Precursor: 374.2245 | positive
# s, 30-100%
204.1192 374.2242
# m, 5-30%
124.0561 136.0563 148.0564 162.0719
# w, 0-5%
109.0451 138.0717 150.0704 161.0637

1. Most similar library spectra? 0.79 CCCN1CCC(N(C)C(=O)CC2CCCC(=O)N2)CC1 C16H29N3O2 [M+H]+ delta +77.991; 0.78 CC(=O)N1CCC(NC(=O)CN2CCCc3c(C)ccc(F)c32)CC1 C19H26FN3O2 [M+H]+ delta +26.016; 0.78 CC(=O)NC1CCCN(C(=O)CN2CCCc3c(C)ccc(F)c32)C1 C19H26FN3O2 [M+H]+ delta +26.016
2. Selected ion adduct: [M+H]+
3. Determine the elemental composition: C21H28FN3O2
4. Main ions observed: 204.1192 C13H15FN+; 148.0564 C9H7FN+; 124.0561 C7H7FN+
5. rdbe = 9
6. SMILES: CC(=O)NC1CCCN(C(=O)CN2CC3(CCCC3)c3c(F)cccc32)C1
7. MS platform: Bruker timsTOF Pro 2
8. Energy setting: stepped 20/40/60 eV
9. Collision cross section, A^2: 189.2
